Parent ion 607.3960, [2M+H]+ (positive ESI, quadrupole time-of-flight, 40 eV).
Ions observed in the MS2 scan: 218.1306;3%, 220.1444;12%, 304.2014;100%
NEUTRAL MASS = 303.1947
FORMULA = C17H25N3O2
SMILES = CC(C)(C)C(=O)N1CC2CCCC2(c2nnc(C3CC3)o2)C1
